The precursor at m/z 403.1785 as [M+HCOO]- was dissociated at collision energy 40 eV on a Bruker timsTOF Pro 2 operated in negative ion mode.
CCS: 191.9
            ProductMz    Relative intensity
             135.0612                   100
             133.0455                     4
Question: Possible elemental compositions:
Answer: C19H23FN4O2 (-0.6 ppm), C21H27ClN2O (-2.5 ppm), C18H27FO6 (+3.2 ppm), C14H29F2N2O4P (-8.4 ppm); 57 CHNOPSFCl formulas within 10 ppm
Question: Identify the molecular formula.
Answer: C19H23FN4O2
Question: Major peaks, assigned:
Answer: 135.0612 C9H8F-, 133.0455 C9H6F-
Question: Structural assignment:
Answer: Cn1cnnc1C1CC(O)C(CNC(=O)CC=Cc2cccc(F)c2)C1
Question: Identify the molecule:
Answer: 4-(3-fluorophenyl)-N-{[(1R,2R,4S)-2-hydroxy-4-(4-methyl-4H-1,2,4-triazol-3-yl)cyclopentyl]methyl}but-3-enamide
